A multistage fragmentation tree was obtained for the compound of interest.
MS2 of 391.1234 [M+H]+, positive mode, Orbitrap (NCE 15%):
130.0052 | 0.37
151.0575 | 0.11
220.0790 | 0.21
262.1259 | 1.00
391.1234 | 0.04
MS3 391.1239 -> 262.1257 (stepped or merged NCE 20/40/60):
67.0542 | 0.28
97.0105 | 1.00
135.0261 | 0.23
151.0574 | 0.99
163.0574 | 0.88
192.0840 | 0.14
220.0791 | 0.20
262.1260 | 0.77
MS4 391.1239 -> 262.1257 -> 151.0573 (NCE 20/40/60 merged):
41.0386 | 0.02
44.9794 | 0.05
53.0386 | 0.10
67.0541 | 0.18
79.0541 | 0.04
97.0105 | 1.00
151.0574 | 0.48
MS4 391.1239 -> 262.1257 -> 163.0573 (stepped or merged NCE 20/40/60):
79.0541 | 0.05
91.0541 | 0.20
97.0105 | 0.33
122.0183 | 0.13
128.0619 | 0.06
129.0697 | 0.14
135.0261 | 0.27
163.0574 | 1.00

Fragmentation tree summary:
C20H24ClN2O2S+ -(C5H4ClNO)-> C15H20NOS+ -(C6H9NO)-> C9H11S+
C20H24ClN2O2S+ -(C5H4ClNO)-> C15H20NOS+ -(C5H9NO)-> C10H11S+
Q: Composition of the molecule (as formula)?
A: C20H23ClN2O2S
Q: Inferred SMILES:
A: c1(Cl)cnccc1OC1CCN(C(=O)C2(c3cccs3)CCCC2)CC1
